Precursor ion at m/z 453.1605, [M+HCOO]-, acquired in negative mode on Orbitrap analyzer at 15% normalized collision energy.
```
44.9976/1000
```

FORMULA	C22H24N4O2S
SMILES	COc1ccccc1-c1ccc(N2CCC(NC(=O)Cc3ccsc3)CC2)nn1
